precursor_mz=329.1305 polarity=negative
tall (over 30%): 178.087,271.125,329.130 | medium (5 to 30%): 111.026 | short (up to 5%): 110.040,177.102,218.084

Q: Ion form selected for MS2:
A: [M-H]-
Q: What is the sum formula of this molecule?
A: C18H19FN2O3
Q: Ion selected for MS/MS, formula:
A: C18H18FN2O3-
Q: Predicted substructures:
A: amide, benzene ring, aryl fluoride
Q: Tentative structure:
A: CCN(C)C(=O)c1cccc(OCC(=O)Nc2cccc(F)c2)c1
Q: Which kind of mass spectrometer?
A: Bruker timsTOF Pro 2
Q: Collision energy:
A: 20 eV
Q: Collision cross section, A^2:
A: 186.7
